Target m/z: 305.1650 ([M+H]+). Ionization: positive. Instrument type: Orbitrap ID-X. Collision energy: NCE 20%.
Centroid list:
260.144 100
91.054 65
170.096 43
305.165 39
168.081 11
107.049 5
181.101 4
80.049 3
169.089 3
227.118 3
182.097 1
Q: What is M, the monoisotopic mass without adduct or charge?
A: 304.1576
Q: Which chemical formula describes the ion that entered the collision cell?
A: C20H21N2O+
Q: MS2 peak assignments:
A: 170.096 C12H12N+; 169.089 C12H11N+; 168.081 C12H10N+; 107.049 C7H7O+; 91.054 C7H7+; 80.049 C5H6N+
Q: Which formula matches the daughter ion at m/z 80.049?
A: C5H6N+
Q: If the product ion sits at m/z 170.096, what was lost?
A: C8H9NO
Q: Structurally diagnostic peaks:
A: 91.054 = benzyl/tropylium
Q: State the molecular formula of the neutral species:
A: C20H20N2O
Q: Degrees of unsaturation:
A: 12
Q: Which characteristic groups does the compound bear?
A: amide, benzene ring
Q: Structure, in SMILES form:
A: O=C(NCc1ccccc1)C(Cc1ccccc1)n1cccc1
